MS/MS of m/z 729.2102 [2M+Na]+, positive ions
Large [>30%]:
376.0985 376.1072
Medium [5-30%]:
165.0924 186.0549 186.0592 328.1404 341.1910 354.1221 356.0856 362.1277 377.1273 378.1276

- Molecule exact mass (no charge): 353.1097
- Which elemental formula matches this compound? C17H20FNO4S
- Proposed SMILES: c1cc(OC)cc(C(COC)NS(=O)(=O)c2cccc(C)c2F)c1
- Which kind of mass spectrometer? Bruker timsTOF Pro 2
- Which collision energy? 20/40/60 eV combined
- CCS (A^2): 248.5
